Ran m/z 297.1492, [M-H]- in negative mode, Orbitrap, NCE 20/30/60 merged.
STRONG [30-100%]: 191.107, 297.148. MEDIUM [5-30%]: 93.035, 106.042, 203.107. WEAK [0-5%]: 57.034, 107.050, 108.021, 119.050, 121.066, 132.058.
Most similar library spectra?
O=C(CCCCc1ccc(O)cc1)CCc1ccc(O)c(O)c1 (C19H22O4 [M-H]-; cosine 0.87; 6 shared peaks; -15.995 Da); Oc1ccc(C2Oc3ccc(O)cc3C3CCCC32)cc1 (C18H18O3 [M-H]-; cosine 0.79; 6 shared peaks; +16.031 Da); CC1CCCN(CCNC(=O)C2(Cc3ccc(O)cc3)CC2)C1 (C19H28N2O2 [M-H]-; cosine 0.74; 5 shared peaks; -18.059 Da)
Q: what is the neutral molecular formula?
C19H22O3
Natural-product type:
Shikimates and Phenylpropanoids; Diarylheptanoids; Linear diarylheptanoids
Proposed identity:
Acerogenin G
Molecular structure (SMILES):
C(CCCC(=O)CCc1ccc(O)cc1)c1ccc(O)cc1
Reported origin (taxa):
Parthenocissus tricuspidata, Curcuma kwangsiensis, among others
